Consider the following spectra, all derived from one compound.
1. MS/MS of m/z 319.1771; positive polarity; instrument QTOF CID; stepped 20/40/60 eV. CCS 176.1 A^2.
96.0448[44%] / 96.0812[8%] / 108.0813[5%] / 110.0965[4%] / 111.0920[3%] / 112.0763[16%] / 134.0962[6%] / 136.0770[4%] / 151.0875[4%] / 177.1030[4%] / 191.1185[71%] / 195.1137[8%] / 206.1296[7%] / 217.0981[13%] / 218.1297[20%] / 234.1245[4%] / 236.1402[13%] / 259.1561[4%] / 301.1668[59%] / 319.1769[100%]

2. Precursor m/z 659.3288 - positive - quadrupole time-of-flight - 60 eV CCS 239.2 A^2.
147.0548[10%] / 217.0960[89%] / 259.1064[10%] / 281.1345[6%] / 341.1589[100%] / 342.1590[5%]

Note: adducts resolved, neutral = 318.1698 from 319.1771 as [M+H]+, 318.1698 from 659.3288 as [2M+Na]+.
formula: C16H22N4O3
fragments: from the [2M+Na]+ precursor, 341.1589 C16H22N4NaO3+, 217.0960 C12H13N2O2+, 147.0548 C8H7N2O+
smiles: C1CCN(Cc2cc(C)no2)CC1(O)Cc1nc(C2CC2)no1
